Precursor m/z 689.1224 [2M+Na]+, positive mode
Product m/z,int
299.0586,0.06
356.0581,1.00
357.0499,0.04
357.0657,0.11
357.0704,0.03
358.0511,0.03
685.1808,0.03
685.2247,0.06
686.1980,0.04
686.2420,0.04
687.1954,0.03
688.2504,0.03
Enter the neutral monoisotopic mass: 333.0682. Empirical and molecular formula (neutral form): C13H16FNO6S. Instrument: Bruker timsTOF Pro 2. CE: 20 eV. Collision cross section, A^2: 240.6.
